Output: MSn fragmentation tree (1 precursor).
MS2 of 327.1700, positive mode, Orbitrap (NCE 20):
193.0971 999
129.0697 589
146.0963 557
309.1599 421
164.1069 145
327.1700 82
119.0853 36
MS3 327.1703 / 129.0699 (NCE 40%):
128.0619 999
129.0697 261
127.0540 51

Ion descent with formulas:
C19H23N2O3+, minus C9H14N2O3 gives C10H9+
Selected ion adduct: [M+H]+
Determine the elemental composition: C19H22N2O3
Structure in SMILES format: CCOc1ccc(NC(=O)NCC2(O)Cc3ccccc3C2)cc1
